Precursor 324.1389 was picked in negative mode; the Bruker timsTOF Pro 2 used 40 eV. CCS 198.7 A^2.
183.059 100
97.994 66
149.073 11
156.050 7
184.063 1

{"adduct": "[M-H]-", "candidate_formulas": "C15H23N3O3S (+0.5 ppm), C12H21F6NO2 (-4.5 ppm), C12H22ClF2N5O (-5.9 ppm), C13H20FN7S (-7.1 ppm), C14H26Cl2FN3 (-8.0 ppm); 37 CHNOPSFCl formulas within 10 ppm", "formula": "C15H23N3O3S", "fragments": "183.059 C8H11N2OS-; 156.050 C7H10NOS-; 97.994 C3H2N2S-", "smiles": "s1c(C2CCOCC2)cnc1NC(=O)NC1(C)CCCOC1", "name": "1-(3-methyloxan-3-yl)-3-[5-(oxan-4-yl)-1,3-thiazol-2-yl]urea"}
